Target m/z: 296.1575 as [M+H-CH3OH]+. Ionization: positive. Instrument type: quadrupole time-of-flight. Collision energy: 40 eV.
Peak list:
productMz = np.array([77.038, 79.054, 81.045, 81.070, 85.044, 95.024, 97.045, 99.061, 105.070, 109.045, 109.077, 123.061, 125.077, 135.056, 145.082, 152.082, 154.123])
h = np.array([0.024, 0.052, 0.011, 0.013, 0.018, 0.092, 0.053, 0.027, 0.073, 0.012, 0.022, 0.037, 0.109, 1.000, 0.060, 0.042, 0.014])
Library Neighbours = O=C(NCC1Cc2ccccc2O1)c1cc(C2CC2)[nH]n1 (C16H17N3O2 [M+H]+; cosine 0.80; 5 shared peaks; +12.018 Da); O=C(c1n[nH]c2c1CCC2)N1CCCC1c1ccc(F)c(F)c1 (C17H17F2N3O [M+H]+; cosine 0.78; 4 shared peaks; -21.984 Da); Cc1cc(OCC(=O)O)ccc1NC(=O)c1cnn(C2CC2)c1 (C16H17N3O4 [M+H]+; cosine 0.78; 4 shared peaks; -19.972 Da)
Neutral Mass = 327.1758
Candidate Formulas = C16H23F2N3O2 (+1.8 ppm), C13H27F2N3O2S (-8.5 ppm), C11H21F4N7 (-9.2 ppm); 28 CHNOPSFCl formulas within 10 ppm
Formula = C16H23F2N3O2
Precursor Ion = C15H20F2N3O+
Fragments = 152.082 C7H10N3O+; 145.082 C8H11F2+; 135.056 C7H7N2O+; 123.061 C8H8F+; 105.070 C8H9+; 97.045 C6H6F+; 95.024 C4H3N2O+; 79.054 C6H7+
Groups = amide, methoxy, pyrazole
Smiles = COC1(CNC(=O)c2cnn(C3CC3)c2)CCC(C(F)F)CC1
